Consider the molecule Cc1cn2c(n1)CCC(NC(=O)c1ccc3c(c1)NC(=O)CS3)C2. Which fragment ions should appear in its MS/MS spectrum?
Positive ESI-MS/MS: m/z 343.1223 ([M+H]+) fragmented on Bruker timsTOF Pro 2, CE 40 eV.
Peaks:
>30% at m/z 192.0120 [C9H6NO2S+], 135.0923 [C8H11N2+].
5-30% at m/z 153.1029, 343.1230 [C17H19N4O2S+], 164.0170 [C8H6NOS+], 96.0685 [C5H8N2+], 122.0062 [C6H4NS+], 133.0765 [C8H9N2+].
